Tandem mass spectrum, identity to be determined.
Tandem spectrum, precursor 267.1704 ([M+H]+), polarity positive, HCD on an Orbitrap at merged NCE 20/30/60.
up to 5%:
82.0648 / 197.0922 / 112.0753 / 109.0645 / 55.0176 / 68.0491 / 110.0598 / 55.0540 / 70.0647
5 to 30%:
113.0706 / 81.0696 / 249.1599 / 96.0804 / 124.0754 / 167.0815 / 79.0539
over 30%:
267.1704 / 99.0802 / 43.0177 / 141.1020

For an [M+H]+ ion, the uncharged species has mass 267.1704 - 1.0073 = 266.1631 Da.
Only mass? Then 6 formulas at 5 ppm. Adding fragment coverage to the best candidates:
C14H22N2O3 +0.3 ppm, 100%
C7H22N8OS -2.3 ppm, 94%
C8H23N6O2P +4.2 ppm, 87%
With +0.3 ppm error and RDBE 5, C14H22N2O3 fits the fragments better than the alternatives.
Fragments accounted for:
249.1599 C14H21N2O2+, loss of water (H2O)
167.0815 C8H11N2O2+, loss of C6H12O
141.1020 C7H13N2O+, loss of C7H10O2
124.0754 C7H10NO+, loss of C7H13NO2
113.0706 C5H9N2O+, loss of C9H14O2
99.0802 C6H11O+, loss of C8H12N2O2
96.0804 C6H10N+, loss of C8H13NO3
81.0696 C6H9+, loss of C8H14N2O3
43.0177 C2H3O+, loss of C12H20N2O2
Everything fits CC1CC(C)C(C(=O)N2CCC3(CNC(=O)C3)C2)O1, a C14H22N2O3 molecule.
